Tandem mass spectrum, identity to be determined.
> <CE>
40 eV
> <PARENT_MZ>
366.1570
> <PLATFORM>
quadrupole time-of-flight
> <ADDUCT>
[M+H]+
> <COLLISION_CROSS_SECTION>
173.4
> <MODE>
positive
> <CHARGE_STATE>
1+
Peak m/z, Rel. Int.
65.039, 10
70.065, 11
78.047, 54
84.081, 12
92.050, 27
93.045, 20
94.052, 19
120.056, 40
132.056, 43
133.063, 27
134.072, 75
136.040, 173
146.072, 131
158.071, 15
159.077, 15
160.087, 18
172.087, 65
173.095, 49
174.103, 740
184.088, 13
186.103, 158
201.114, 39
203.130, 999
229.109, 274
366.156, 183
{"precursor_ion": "C19H20N5O3+", "formula": "C19H19N5O3", "smiles": "O=C(Cc1ccccc1[N+](=O)[O-])N1CCCC(c2nnc3ccccn23)C1"}
